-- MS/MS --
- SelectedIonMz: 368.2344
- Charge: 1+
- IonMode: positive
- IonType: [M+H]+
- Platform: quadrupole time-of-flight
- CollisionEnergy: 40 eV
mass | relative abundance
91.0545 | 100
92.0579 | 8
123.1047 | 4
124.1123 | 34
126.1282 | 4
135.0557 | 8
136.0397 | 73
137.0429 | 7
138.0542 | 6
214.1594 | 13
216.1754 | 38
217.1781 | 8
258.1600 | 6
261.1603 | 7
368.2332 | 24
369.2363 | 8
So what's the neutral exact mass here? 367.2260. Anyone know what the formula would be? C22H29N3O2. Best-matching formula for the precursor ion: C22H30N3O2+. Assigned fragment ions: 216.1754 C15H22N+; 214.1594 C15H20N+; 136.0397 C7H6NO2+; 124.1123 C8H14N+; 91.0545 C7H7+. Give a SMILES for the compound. CCC1(CNC(=O)c2cccn(C)c2=O)CCN(Cc2ccccc2)CC1.
